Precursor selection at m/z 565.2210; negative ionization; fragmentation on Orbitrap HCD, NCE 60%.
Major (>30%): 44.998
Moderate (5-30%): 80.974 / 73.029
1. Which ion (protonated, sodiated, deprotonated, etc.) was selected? [M+HCOO]-
2. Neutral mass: 520.2228
3. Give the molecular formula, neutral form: C28H37ClO7
4. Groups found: ester; ketone; alcohol; steroid-type tetracycle
5. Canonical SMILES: CCC(=O)OCC(=O)C1(OC(=O)CC)C(C)CC2C3CCC4=CC(=O)C=CC4(C)C3(Cl)C(O)CC21C
6. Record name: Beclomethasone dipropionate
